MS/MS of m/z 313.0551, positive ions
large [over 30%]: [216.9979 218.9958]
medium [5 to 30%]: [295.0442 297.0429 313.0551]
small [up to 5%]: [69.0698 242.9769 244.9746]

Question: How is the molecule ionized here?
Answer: [M+H]+
Question: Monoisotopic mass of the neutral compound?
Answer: 312.0473
Question: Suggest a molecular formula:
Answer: C13H17BrN2O2
Question: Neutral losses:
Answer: H2O (water) to 295.0442
Question: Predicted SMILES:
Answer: CCn1cc(Br)c(=O)c(NC(=O)C(C)C2CC2)c1
Question: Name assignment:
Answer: N-(5-bromo-1-ethyl-4-oxo-1,4-dihydropyridin-3-yl)-2-cyclopropylpropanamide
Question: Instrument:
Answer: Bruker timsTOF Pro 2
Question: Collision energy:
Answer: 20 eV
Question: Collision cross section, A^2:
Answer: 163.7
